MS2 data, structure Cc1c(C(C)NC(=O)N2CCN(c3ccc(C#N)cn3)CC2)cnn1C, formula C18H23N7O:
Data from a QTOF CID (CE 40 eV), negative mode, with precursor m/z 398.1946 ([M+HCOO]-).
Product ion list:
# MZ	I(rel)
187.099	1000
118.041	229
116.027	64
131.048	63
Ion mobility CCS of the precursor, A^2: 201.3
